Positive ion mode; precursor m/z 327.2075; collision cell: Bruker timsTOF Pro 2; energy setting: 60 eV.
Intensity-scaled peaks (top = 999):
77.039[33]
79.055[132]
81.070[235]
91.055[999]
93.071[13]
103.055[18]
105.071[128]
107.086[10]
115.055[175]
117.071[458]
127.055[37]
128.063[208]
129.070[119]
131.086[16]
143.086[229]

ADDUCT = [M+H]+
FORMULA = C20H26N2O2
SMILES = NC(=O)C1CCN(C(=O)C2(Cc3ccccc3)CC3CCC2C3)C1
NAME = 1-{2-benzylbicyclo[2.2.1]heptane-2-carbonyl}pyrrolidine-3-carboxamide
